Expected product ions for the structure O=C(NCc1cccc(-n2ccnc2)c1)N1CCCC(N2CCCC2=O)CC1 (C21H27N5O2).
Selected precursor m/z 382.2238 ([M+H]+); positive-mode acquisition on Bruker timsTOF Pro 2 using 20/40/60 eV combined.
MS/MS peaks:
| MZ | I(rel) |
| --- | --- |
| 382.2241 | 1000 |
| 209.1292 | 535 |
| 200.0827 | 282 |
| 96.0446 | 226 |
| 181.0980 | 149 |
| 138.0922 | 132 |
| 86.0602 | 73 |
| 98.0965 | 62 |
| 158.0836 | 54 |
| 183.1498 | 54 |
| 124.0764 | 54 |
| 157.0767 | 51 |
| 81.0702 | 38 |
| 95.0858 | 29 |
| 166.1229 | 28 |
| 164.0710 | 23 |
| 110.0965 | 21 |
CCS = 188.5
